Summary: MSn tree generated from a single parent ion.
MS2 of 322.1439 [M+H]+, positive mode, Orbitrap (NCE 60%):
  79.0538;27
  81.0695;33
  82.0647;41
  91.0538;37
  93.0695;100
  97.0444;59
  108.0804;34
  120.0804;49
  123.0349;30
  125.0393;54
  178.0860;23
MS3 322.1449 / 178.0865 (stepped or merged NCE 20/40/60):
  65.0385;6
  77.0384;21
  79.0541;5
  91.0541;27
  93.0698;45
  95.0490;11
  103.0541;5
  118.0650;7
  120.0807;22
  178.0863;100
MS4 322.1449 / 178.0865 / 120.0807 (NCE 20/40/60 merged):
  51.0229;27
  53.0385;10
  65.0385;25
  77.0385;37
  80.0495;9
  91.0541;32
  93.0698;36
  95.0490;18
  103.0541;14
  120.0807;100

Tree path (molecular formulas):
C17H21FNO4+, minus C7H9FO2 gives C10H12NO2+, minus C2H2O2 gives C8H10N+
Candidate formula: C17H20FNO4
Structure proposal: COC(=O)C1CC12CCN(C(=O)COc1ccc(F)cc1)CC2
